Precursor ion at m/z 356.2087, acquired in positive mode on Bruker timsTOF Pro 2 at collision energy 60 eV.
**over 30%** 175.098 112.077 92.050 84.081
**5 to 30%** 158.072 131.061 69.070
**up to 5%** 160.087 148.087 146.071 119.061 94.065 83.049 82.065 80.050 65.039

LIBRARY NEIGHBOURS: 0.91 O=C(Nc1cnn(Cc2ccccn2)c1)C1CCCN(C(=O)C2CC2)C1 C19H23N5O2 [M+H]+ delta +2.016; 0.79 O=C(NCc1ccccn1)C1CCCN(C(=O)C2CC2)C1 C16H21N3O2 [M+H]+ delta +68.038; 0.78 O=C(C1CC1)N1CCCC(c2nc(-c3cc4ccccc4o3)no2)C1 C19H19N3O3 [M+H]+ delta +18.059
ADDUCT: [M+H]+
CANDIDATE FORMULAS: C19H25N5O2 (+1.7 ppm), C14H31FN3O4P (-6.2 ppm), C12H30FN7S2 (+7.3 ppm), C16H35ClNO3P (-8.1 ppm), C24H25N3 (-9.6 ppm); 34 CHNOPSFCl formulas within 10 ppm
FORMULA: C19H25N5O2
PRECURSOR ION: C19H26N5O2+
FRAGMENTS: 112.077 C6H10NO+, 92.050 C6H6N+, 84.081 C5H10N+
DIAGNOSTIC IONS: 84.081 = tetrahydropyridinium (piperidine type)
SMILES: CCCC(=O)N1CCCC(C(=O)Nc2cnn(Cc3ccccn3)c2)C1
